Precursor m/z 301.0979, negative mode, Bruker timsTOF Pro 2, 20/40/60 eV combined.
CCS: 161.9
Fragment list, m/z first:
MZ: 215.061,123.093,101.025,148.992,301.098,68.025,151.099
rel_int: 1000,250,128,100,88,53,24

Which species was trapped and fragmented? [M-H]-. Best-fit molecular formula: C11H18N4O4S. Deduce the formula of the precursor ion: C11H17N4O4S-. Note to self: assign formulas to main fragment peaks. 215.061 C7H11N4O2S-, 148.992 C4H5O4S-, 123.093 C7H11N2-, 68.025 C2H2N3-. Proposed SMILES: O=C(O)CCCS(=O)(=O)N1CCCC(n2ccnn2)C1.
